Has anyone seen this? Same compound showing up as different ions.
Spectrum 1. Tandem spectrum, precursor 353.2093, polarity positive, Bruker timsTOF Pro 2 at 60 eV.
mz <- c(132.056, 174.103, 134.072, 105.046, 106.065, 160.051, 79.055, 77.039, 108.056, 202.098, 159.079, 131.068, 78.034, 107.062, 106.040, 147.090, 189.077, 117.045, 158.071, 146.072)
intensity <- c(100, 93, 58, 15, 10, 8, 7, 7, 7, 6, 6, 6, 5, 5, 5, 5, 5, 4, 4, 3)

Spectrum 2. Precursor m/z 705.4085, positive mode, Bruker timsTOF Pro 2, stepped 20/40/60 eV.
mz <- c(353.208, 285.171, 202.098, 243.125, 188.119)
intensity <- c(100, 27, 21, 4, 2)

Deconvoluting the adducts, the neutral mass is 352.2020 from 353.2093 as [M+H]+, 352.2006 from 705.4085 as [2M+H]+.
Which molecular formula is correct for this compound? C19H24N6O. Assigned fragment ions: from the [M+H]+ precursor, 174.103 C10H12N3+; 134.072 C7H8N3+; 132.056 C7H6N3+; 106.065 C7H8N+; 105.046 C6H5N2+. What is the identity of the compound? 3-(1H-imidazol-1-yl)-1-[6-methyl-1-(propan-2-yl)-1H-pyrazolo[3,4-b]pyridine-4-carbonyl]piperidine. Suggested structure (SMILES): Cc1cc(C(=O)N2CCCC(n3ccnc3)C2)c2cnn(C(C)C)c2n1.
